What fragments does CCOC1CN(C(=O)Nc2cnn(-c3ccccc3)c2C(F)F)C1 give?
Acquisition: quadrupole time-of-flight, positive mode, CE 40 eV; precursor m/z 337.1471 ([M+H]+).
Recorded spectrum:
**s (above 30% of base peak)** 196.051 [C11H6N3O+] 216.057 [C11H7FN3O+] 236.063 [C11H8F2N3O+]
**m (5-30%)** 116.050 143.061 173.051 [C10H6FN2+] 188.062 [C10H7FN3+] 193.058 [C10H7F2N2+] 198.065 [C11H8N3O+] 213.077 [C11H9N4O+]
**w (below 5%)** 155.060 [C10H7N2+] 168.057 170.072 [C10H8N3+] 182.072 189.048 225.076 [C12H9N4O+]
Collision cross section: 181.2
